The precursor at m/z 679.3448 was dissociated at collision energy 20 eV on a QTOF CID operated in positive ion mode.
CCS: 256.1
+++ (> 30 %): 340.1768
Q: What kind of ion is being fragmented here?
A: [2M+H]+
Q: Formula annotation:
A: C18H21N5O2
Q: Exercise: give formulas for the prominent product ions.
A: 340.1768 C18H22N5O2+
